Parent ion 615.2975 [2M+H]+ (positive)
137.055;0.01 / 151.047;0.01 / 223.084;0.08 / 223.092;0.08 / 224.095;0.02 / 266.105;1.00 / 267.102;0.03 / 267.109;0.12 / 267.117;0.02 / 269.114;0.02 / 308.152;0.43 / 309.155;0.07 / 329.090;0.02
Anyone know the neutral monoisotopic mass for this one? 307.1445. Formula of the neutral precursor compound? C14H18FN5O2. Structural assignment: CCOCC(=O)Nc1ccc(-c2nnnn2C(C)C)c(F)c1. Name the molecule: 2-ethoxy-N-{3-fluoro-4-[1-(propan-2-yl)-1H-1,2,3,4-tetrazol-5-yl]phenyl}acetamide. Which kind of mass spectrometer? Bruker timsTOF Pro 2. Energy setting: 40 eV. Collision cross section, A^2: 248.0.
